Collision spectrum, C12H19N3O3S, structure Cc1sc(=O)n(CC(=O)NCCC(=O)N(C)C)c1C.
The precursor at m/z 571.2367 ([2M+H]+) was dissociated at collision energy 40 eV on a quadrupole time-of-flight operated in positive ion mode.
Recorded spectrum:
117.103 10 C5H13N2O+
142.033 21 C6H8NOS+
170.028 77 C7H8NO2S+
187.051 2
268.111 3 C12H18N3O2S+
286.121 100 C12H20N3O3S+
Ion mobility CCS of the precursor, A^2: 224.0
